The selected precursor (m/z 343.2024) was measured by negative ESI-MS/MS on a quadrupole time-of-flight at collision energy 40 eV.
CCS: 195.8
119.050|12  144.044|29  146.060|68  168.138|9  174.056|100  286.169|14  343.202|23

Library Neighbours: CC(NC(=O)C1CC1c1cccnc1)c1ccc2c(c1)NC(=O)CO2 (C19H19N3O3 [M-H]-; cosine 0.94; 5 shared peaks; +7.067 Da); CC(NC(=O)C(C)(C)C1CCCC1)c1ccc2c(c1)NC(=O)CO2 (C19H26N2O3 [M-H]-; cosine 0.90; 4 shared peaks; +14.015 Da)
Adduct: [M-H]-
Neutral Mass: 344.2100
Formula: C20H28N2O3
Smiles: O1CC(=O)Nc2cc(C(C)NC(=O)CC3CCC(C)(C)CC3)ccc21
